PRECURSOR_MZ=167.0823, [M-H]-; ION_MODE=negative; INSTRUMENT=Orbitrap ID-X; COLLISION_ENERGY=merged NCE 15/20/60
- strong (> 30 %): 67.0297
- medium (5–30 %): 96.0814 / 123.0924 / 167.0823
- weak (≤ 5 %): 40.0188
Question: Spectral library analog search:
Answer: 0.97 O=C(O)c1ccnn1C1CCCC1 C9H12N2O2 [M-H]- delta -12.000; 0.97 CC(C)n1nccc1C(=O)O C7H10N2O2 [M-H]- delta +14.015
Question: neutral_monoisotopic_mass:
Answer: 168.0899
Question: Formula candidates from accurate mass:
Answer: C8H12N2O2 (-1.8 ppm)
Question: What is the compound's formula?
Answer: C8H12N2O2
Question: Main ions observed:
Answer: 123.0924 C7H11N2-, 67.0297 C3H3N2-
Question: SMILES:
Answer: CCC(C)n1nccc1C(=O)O
